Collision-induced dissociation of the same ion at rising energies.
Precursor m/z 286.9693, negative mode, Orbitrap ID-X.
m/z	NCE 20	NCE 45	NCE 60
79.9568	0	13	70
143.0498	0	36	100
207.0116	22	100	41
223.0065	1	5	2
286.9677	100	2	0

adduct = [M-H]-
fragments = 207.0116 C10H7O3S-, 79.9568 O3S-
formula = C10H8O6S2
class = Naphthalene sulfonic acids and derivatives
name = 1,5-NAPHTHALENEDISULFONIC ACID
smiles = O=S(=O)(O)c1cccc2c(S(=O)(=O)O)cccc12
